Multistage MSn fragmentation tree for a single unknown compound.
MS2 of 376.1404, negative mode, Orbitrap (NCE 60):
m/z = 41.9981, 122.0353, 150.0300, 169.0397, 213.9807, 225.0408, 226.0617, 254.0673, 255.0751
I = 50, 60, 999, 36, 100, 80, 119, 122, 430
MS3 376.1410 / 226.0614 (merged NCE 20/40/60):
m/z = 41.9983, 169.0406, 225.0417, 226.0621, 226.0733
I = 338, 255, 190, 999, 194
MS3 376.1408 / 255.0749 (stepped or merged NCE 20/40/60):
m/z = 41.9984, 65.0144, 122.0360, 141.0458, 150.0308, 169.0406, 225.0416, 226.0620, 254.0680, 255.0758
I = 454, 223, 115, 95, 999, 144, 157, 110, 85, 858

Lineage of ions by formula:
C20H18N5O3-, minus C8H9O gives C12H9N5O2-
Q: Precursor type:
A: [M-H]-
Q: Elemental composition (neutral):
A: C20H19N5O3
Q: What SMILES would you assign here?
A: COc1ccc(Cn2c(=O)n(C)c(=O)c3c(Nc4ccccc4)[nH]nc32)cc1
